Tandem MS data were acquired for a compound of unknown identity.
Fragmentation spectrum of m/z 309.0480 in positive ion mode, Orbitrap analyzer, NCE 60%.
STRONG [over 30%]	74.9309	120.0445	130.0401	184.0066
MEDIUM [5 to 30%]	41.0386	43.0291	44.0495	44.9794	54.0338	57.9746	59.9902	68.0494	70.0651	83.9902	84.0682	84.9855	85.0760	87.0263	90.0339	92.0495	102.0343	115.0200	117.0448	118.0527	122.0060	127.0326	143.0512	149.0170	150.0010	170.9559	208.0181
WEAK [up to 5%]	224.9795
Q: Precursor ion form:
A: [M+H]+
Q: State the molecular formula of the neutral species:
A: C12H12N4O2S2
Q: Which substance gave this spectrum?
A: N-(5-propyl-1,3,4-thiadiazol-2-yl)-1,2-benzothiazol-3-amine 1,1-dioxide
Q: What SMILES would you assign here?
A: CCCc1nnc(NC2=NS(=O)(=O)c3ccccc32)s1
